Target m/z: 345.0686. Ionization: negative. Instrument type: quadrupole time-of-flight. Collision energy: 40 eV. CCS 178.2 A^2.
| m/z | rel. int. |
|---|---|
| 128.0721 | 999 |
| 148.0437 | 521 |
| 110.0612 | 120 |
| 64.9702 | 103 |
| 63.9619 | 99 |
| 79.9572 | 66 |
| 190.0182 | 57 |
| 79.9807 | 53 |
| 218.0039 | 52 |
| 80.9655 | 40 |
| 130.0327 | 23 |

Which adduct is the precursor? [M-H]-. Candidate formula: C14H19ClN2O4S. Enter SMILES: C1CN(S(=O)(=O)N(C)Cc2cccc(Cl)c2)CCC1C(=O)O. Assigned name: 1-{[(3-chlorophenyl)methyl](methyl)sulfamoyl}piperidine-4-carboxylic acid.
